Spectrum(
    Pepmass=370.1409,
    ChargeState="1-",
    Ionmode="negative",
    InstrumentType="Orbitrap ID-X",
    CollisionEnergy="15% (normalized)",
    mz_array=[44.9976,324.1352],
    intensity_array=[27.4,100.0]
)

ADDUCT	[M+HCOO]-
PRECURSOR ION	C19H20N3O5-
FORMULA	C18H19N3O3
GROUPS	amide, lactam, benzene ring, pyridine, morpholine
SMILES	O=C(NCc1ccccn1)C1COCC(=O)N1Cc1ccccc1
